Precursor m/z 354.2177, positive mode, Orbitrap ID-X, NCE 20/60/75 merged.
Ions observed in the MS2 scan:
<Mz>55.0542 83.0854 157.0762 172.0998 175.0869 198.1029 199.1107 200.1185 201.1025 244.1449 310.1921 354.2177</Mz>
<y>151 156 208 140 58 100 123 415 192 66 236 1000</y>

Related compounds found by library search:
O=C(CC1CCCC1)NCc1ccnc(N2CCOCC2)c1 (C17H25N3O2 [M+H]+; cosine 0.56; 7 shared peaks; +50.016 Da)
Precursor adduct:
[M+H]+
Enter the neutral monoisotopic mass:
353.2103
Candidate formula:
C21H27N3O2
Assigned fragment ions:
310.1921 C19H24N3O+; 201.1025 C12H13N2O+; 200.1185 C12H14N3+; 157.0762 C10H9N2+; 83.0854 C6H11+
Assign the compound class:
Aminoquinolines and derivatives
functional_groups:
amide, benzene ring, pyridine, morpholine
Enter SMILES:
C1CN(c2cc(C)c3cc(NC(=O)C4CCCCC4)ccc3n2)CCO1
